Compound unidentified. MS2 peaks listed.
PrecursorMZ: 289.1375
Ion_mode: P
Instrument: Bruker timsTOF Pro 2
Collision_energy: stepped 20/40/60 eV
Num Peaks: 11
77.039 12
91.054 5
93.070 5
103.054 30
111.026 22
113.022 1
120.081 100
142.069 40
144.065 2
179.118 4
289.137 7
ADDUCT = [M+H]+
FORMULA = C16H20N2OS
SMILES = CN(CCc1cccs1)C(=O)C(N)Cc1ccccc1
